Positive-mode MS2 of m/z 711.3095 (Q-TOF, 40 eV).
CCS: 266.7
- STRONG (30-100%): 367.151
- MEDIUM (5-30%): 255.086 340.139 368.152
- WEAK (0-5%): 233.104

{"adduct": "[2M+Na]+", "formula": "C16H20N6O3", "groups": "nitrile, pyrrolidine, pyrimidine", "smiles": "CC(C)c1nc(C2CCCN2c2c(C#N)c(=O)n(C)c(=O)n2C)no1"}
